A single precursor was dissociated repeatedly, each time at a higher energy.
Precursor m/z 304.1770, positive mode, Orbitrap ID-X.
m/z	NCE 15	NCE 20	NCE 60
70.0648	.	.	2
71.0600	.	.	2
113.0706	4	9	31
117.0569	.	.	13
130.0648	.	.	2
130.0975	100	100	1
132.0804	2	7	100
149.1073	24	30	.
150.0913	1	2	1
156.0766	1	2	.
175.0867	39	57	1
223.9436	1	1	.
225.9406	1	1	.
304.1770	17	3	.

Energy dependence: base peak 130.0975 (C5H12N3O+) at low CE -> 132.0804 (C9H10N+) at high CE.
Adduct	[M+H]+
Fragments	175.0867 C10H11N2O+; 149.1073 C9H13N2+; 132.0804 C9H10N+; 130.0975 C5H12N3O+; 117.0569 C8H7N+; 113.0706 C5H9N2O+
Formula	C15H21N5O2
Smiles	O=C(NCCN1CCNC1=O)NC1CCCc2cccnc21
